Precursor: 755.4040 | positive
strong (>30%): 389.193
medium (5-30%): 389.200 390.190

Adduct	[2M+Na]+
Formula	C21H26N4O2
Rdbe	11
Instrument	Bruker timsTOF Pro 2
Collision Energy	40 eV
Ccs	267.9
